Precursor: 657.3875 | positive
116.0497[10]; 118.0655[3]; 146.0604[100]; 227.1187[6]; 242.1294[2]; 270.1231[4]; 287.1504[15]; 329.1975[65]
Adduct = [2M+H]+
Neutral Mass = 328.1899
Formula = C18H24N4O2
Smiles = COc1ccc(C#N)cc1CN1CCC2C(C1)NC(=O)N2C(C)C
Instrument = Bruker timsTOF Pro 2
Collision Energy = 60 eV
Ccs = 245.1
